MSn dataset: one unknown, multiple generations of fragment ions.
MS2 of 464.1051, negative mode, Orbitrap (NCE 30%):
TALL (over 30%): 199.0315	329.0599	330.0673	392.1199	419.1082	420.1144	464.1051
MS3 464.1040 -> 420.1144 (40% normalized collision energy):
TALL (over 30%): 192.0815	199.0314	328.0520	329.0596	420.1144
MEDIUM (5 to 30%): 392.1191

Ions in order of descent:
C29H19ClNO3- -(CO2)-> C28H19ClNO-
1. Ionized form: [M-H]-
2. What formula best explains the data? C29H20ClNO3
3. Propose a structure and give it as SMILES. O=C(O)c1cccc(CN2C(=O)C(=C(c3ccccc3)c3ccc(Cl)cc3)c3ccccc32)c1
